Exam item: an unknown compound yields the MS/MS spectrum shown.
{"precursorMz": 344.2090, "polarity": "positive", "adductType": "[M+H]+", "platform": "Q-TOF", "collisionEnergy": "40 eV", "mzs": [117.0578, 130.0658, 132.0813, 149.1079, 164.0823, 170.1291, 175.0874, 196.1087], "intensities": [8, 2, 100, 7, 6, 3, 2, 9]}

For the [M+H]+ case the neutral comes to 344.2090 - 1.0073 = 343.2017 Da.
28 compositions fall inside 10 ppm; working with C18H25N5O2 (+2.6 ppm; RDBE 9).
Fragment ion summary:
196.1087 C9H14N3O2+, loss of C9H12N2
170.1291 C8H16N3O+, loss of C10H10N2O
164.0823 C8H10N3O+, loss of C10H16N2O
149.1079 C9H13N2+, loss of C9H13N3O2
132.0813 C9H10N+, loss of C9H16N4O2
117.0578 C8H7N+, loss of C10H19N4O2
The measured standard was 3-[1-(2-methoxyethyl)-3,5-dimethyl-1H-pyrazol-4-yl]-1-[(8S)-5,6,7,8-tetrahydroquinolin-8-yl]urea (C18H25N5O2), SMILES O=C(Nc1c(C)nn(CCOC)c1C)NC1CCCc2cccnc21.
